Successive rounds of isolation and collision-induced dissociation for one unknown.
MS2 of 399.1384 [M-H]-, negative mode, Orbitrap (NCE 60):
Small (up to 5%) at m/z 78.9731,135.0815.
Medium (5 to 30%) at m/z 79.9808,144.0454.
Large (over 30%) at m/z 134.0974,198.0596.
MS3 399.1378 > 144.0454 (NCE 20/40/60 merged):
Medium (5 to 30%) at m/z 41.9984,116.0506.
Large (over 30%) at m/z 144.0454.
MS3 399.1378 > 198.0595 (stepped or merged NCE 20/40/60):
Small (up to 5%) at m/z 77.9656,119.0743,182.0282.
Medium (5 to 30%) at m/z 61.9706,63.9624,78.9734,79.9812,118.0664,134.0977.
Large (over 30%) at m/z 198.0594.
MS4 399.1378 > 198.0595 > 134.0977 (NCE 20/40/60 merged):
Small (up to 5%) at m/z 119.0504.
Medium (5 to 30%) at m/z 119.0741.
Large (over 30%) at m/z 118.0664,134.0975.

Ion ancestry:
C21H23N2O4S- -(C12H17NO3S)-> C9H6NO-
C21H23N2O4S- -(C12H11NO2)-> C9H12NO2S- -(O2S)-> C9H12N-
1. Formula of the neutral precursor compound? C21H24N2O4S
2. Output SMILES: CC(C)c1cccc(S(=O)(=O)NC(=O)CCC2Cc3ccccc3NC2=O)c1
